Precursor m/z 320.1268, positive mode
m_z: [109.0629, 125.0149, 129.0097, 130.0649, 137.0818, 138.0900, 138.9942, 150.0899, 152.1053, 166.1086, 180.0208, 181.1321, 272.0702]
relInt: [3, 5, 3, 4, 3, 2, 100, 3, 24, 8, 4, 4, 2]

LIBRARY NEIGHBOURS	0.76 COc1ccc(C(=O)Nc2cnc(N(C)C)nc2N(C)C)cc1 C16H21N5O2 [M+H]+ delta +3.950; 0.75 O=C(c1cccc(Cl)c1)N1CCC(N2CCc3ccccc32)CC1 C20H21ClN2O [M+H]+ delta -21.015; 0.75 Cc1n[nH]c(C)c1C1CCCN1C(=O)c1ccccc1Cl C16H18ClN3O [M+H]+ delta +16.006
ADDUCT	[M+H]+
CANDIDATE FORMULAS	C15H26ClNS2 (0.0 ppm), C15H18ClN5O (-1.5 ppm), C11H24F2NO3PS (+4.0 ppm), C20H17NO3 (-4.1 ppm); 27 CHNOPSFCl formulas within 5 ppm
FORMULA	C15H18ClN5O
PRECURSOR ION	C15H19ClN5O+
FRAGMENTS	181.1321 C8H15N5+, 166.1086 C7H12N5+, 152.1053 C7H12N4+, 138.9942 C7H4ClO+, 125.0149 C7H6Cl+
DIAGNOSTIC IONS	125.0149 = chlorobenzyl
SMILES	c1ccc(C(=O)Nc2cnc(N(C)C)nc2N(C)C)c(Cl)c1
INSTRUMENT	Orbitrap ID-X
COLLISION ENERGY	NCE 60
